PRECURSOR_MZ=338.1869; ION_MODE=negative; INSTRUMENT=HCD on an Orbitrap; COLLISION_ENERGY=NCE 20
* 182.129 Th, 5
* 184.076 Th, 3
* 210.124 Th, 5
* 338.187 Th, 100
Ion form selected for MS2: [M-H]-
Top-ranked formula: C20H25N3O2
Which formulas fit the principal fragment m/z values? 210.124 C10H16N3O2-, 184.076 C12H10NO-, 182.129 C9H16N3O-
Assign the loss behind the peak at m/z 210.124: C10H8
Which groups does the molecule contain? amide; tertiary amine; benzene ring; piperidine
Report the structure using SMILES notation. CN1CCC(CNC(=O)CNC(=O)c2ccc3ccccc3c2)CC1
